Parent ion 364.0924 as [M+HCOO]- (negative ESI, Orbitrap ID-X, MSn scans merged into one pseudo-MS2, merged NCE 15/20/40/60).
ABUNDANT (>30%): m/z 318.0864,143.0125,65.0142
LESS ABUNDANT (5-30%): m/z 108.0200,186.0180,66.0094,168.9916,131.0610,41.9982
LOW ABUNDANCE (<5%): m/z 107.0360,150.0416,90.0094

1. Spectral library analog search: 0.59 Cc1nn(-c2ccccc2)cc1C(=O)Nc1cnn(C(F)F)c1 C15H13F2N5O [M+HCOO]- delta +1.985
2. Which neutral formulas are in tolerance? C13H14ClN7O (-2.0 ppm), C9H20F2N3O3PS (+3.4 ppm), C16H15F2N3S (-4.0 ppm), C18H13N3O3 (-4.7 ppm); 33 CHNOPSFCl formulas within 5 ppm
3. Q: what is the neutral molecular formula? C13H14ClN7O
4. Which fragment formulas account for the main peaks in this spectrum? 318.0864 C13H13ClN7O-, 186.0180 C5H5ClN5O-, 143.0125 C4H4ClN4-
5. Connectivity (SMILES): NC(=NCc1ccccc1)NC(=O)c1nc(Cl)c(N)nc1N
6. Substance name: Benzamil
